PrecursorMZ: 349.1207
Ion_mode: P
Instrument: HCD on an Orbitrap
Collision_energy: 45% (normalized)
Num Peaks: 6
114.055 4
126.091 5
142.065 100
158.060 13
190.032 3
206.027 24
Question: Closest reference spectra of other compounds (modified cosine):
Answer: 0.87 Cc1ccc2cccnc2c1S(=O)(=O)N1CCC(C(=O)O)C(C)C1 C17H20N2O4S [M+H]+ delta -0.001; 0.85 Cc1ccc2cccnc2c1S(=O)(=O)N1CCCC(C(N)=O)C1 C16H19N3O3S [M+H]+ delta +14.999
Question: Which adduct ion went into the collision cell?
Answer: [M+H]+
Question: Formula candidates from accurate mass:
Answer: C11H21N6O3PS (+0.2 ppm), C12H20F4N2O3S (+1.0 ppm), C17H20N2O4S (-2.7 ppm), C14H22Cl2N4O2 (+4.1 ppm); 48 CHNOPSFCl formulas within 5 ppm
Question: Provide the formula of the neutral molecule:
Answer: C17H20N2O4S
Question: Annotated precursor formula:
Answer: C17H21N2O4S+
Question: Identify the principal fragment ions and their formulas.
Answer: 206.027 C10H8NO2S+; 190.032 C10H8NOS+; 142.065 C10H8N+; 126.091 C7H12NO+; 114.055 C5H8NO2+
Question: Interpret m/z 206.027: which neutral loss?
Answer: C7H13NO2
Question: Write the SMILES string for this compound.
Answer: CCC1C(C(=O)O)CCN1S(=O)(=O)c1c(C)ccc2cccnc12
